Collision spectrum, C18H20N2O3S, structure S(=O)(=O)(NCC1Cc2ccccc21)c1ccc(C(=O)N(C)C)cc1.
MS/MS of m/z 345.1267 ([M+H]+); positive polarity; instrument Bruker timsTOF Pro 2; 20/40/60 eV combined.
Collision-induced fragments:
[
77.040 = 6
79.056 = 6
91.055 = 20
103.019 = 14
104.026 = 26
115.055 = 16
117.065 = 42
120.082 = 41
132.082 = 25
133.089 = 22
148.077 = 45
149.084 = 38
212.038 = 53
229.065 = 10
241.065 = 13
345.128 = 100
]
CCS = 177.9
